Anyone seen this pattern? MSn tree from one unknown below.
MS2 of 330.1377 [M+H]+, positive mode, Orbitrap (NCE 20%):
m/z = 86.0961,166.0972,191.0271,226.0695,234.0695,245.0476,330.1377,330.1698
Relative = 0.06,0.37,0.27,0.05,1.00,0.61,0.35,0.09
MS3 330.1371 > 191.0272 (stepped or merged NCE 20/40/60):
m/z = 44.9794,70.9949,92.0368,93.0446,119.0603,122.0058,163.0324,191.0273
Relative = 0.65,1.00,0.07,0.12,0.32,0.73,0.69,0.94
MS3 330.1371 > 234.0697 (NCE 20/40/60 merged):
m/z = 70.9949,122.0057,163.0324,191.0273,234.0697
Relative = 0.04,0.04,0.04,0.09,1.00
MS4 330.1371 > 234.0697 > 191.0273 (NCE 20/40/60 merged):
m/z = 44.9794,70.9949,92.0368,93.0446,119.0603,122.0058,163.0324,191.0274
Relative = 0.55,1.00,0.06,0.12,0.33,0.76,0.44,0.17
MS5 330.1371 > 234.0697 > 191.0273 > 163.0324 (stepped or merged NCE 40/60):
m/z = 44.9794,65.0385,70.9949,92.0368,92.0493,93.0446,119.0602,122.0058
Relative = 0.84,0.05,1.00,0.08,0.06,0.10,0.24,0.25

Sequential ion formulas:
C16H20N5OS+ -(C7H13N3)-> C9H7N2OS+
C16H20N5OS+ -(C5H8N2)-> C11H12N3OS+ -(C2H5N)-> C9H7N2OS+ -(CO)-> C8H7N2S+
- Which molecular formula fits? C16H19N5OS
- SMILES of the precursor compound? Cc1cc(C)n(CCNC(=O)c2nc(-n3cccc3)sc2C)n1
